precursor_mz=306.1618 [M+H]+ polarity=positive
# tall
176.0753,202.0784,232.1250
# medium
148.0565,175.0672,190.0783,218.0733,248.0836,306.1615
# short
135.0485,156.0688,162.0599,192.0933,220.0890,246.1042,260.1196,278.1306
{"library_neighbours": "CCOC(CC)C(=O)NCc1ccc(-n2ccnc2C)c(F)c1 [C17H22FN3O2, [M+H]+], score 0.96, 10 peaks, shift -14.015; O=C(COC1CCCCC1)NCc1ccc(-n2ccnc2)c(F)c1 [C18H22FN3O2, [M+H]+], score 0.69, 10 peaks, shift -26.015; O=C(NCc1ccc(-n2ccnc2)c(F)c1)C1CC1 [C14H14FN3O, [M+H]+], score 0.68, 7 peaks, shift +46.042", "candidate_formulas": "C9H20FN9S (-0.4 ppm), C16H20FN3O2 (+1.9 ppm), C11H23N5O3S (+7.7 ppm); 20 CHNOPSFCl formulas within 10 ppm", "formula": "C16H20FN3O2", "fragments": "232.1250 C13H15FN3+; 202.0784 C11H9FN3+; 176.0753 C10H9FN2+", "rdbe": "8", "smiles": "CCOC(CC)C(=O)NCc1ccc(-n2ccnc2)c(F)c1", "instrument": "Bruker timsTOF Pro 2", "collision_energy": "40 eV", "ccs": "182.6"}
